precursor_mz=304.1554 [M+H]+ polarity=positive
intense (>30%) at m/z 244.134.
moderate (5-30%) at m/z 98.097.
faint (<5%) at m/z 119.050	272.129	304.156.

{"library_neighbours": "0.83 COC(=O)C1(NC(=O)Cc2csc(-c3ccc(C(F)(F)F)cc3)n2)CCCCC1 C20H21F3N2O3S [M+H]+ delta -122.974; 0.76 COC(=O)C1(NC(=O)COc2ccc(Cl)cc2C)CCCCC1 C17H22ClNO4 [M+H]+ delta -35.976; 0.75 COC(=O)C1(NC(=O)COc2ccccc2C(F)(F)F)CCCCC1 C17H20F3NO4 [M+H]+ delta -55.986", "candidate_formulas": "C18H17N5 (-0.9 ppm), C17H21NO4 (+3.5 ppm), C12H22ClN5O2 (+6.3 ppm), C14H25NO4S (-7.6 ppm), C18H22FNS (+8.0 ppm); 23 CHNOPSFCl formulas within 10 ppm", "formula": "C17H21NO4", "fragments": "244.134 C15H18NO2+; 119.050 C8H7O+; 98.097 C6H12N+", "rdbe": "8", "smiles": "c12ccccc1CC(C(=O)NC1(C(=O)OC)CCCCC1)O2", "instrument": "Bruker timsTOF Pro 2", "collision_energy": "20 eV"}
